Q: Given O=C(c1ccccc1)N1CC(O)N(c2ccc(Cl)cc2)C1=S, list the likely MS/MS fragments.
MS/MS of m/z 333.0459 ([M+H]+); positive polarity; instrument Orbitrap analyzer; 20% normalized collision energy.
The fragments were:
105.0335 (100) "C7H5O+"
211.0094 (8) "C9H8ClN2S+"
211.9934 (7) "C9H7ClNOS+"
230.0038 (6)
333.0461 (36) "C16H14ClN2O2S+"
